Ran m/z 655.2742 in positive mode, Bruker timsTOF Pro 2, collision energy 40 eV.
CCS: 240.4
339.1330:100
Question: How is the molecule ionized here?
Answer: [2M+Na]+
Question: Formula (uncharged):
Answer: C17H20N2O4
